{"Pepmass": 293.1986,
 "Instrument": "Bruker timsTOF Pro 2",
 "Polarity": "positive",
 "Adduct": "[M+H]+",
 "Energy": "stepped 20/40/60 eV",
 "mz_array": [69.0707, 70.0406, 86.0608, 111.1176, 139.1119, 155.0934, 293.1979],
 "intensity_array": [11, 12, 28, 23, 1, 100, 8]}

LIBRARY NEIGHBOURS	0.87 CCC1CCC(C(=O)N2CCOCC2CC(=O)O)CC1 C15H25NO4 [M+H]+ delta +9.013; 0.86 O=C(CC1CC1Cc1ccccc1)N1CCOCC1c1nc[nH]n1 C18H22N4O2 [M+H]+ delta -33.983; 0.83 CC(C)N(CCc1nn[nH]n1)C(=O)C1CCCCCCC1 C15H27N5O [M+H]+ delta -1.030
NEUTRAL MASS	292.1899
CANDIDATE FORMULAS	C15H24N4O2 (+4.8 ppm), C15H32OS2 (+6.4 ppm), C10H22F2N8 (-7.6 ppm); 11 CHNOPSFCl formulas within 10 ppm
FORMULA	C15H24N4O2
PRECURSOR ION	C15H25N4O2+
RDBE	6
SMILES	O=C(C1CCCCCCC1)N1CCOCC1c1nc[nH]n1
